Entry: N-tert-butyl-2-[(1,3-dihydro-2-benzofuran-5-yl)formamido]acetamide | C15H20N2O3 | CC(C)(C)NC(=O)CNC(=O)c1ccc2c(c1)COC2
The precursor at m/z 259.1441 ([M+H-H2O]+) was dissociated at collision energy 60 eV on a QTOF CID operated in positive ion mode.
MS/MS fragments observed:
productMz <- c(77.0389, 79.0545, 89.0387, 90.0465, 91.0553, 103.0544, 105.0706, 107.0496, 115.0547, 117.0576, 130.0656, 132.0807, 134.0601, 148.0766, 158.0606, 160.0763)
intensity <- c(100, 54, 3, 8, 2, 3, 3, 48, 4, 77, 8, 3, 3, 14, 3, 71)
ann <- c("C6H5+", "C6H7+", "C7H5+", "C7H6+", "C7H7+", "C8H7+", "C8H9+", "C7H7O+", "C9H7+", "C8H7N+", "C9H8N+", "C9H10N+", "C8H8NO+", "C9H10NO+", "C10H8NO+", "C10H10NO+")
